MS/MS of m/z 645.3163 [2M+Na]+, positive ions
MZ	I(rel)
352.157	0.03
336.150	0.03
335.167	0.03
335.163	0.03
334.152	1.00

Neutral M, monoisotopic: 311.1634. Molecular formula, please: C18H21N3O2. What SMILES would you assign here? CCC(=O)N(C)c1ccccc1C(=O)NCc1ccncc1C. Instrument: Bruker timsTOF Pro 2. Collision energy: stepped 20/40/60 eV.
